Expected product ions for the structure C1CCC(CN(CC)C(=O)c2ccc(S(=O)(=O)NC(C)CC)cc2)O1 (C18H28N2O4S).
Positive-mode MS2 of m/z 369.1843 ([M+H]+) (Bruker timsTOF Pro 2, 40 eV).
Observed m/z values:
105.035 (265, C7H5O+), 112.113 (56, C7H14N+), 120.045 (155, C7H6NO+), 121.029 (195, C7H5O2+), 176.108 (556, C11H14NO+), 184.007 (365, C7H6NO3S+), 212.038 (41, C9H10NO3S+), 229.065 (84), 240.069 (999, C11H14NO3S+), 285.128 (94, C13H21N2O3S+)
